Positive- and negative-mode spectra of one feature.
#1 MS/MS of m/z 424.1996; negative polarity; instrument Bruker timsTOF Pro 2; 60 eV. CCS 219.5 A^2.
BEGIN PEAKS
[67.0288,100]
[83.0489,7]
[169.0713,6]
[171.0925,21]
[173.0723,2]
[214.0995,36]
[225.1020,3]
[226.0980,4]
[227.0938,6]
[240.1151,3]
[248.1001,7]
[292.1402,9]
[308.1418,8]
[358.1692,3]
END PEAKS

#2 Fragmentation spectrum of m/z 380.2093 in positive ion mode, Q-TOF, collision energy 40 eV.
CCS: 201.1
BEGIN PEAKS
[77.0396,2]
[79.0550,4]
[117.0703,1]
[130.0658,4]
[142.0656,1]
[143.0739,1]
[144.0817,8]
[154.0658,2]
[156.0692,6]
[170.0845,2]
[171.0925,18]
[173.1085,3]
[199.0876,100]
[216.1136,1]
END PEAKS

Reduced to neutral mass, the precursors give 379.2014 from 424.1996 as [M+HCOO]-, 379.2020 from 380.2093 as [M+H]+.
Formula: C21H25N5O2
Fragments: from the [M+HCOO]- precursor, 226.0980 C13H12N3O-; 214.0995 C12H12N3O-; 171.0925 C11H11N2-; 83.0489 C5H7O-; 67.0288 C3H3N2-
Smiles: Cc1ccc(C(=O)NC2CC(Cn3cccn3)CC2O)cc1-c1cnn(C)c1
